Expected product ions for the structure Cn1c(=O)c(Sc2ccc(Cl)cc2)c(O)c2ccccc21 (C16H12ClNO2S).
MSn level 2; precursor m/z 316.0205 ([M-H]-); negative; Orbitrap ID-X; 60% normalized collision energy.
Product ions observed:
41.9980 (5%) [CNO-], 142.9721 (2%) [C6H4ClS-], 144.0448 (13%) [C9H6NO-], 162.0011 (6%) [C8H4NOS-], 172.0396 (16%) [C10H6NO2-], 177.0008 (3%) [C9H5O2S-], 177.0245 (4%) [C9H7NOS-], 189.9960 (9%) [C9H4NO2S-], 205.0193 (100%) [C10H7NO2S-], 257.9902 (11%), 258.9980 (16%), 284.0475 (5%), 316.0197 (3%) [C16H11ClNO2S-]
